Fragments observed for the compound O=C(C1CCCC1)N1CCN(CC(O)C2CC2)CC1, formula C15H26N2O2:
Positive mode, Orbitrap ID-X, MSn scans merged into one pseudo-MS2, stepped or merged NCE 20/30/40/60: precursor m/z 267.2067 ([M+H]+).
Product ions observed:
41.039:5[C3H5+] 42.034:4[C2H4N+] 44.049:3[C2H6N+] 56.049:12[C3H6N+] 67.054:3[C5H7+] 68.049:4[C4H6N+] 69.070:69[C5H9+] 70.065:12[C4H8N+] 84.068:3[C4H8N2+] 97.065:5[C6H9O+] 97.076:3[C5H9N2+] 99.091:3[C5H11N2+] 110.096:4[C7H12N+] 153.138:70[C9H17N2+] 166.123:12[C10H16NO+] 171.149:9[C9H19N2O+] 206.154:3[C13H20NO+] 249.196:100[C15H25N2O+] 267.207:67[C15H27N2O2+]
